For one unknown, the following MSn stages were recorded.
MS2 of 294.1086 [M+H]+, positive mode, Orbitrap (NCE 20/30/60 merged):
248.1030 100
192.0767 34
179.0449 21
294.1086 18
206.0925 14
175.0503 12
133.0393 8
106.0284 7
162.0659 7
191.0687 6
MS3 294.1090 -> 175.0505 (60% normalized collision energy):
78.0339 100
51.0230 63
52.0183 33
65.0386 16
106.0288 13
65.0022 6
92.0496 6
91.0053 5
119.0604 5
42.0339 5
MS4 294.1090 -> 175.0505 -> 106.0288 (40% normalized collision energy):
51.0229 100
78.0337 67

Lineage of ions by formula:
C13H16N3O5+ -(C4H9NO3)-> C9H7N2O2+
Question: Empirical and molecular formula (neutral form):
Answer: C13H15N3O5
Question: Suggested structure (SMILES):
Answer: Cc1cc(C(=O)NCC(C)(O)C(=O)O)c2c(C)noc2n1
